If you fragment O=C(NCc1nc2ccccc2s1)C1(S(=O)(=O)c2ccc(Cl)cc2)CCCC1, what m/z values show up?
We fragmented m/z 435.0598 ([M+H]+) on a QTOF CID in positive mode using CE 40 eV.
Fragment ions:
# s > 30 %
95.050 [C6H7O+],148.022 [C8H6NS+],158.967 [C6H4ClOS+],163.033 [C8H7N2S+],202.069
# m 5–30 %
138.995,165.047,176.978 [C6H6ClO2S+],201.055,259.090 [C14H15N2OS+],260.097 [C14H16N2OS+]
Ion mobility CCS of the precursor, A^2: 196.5
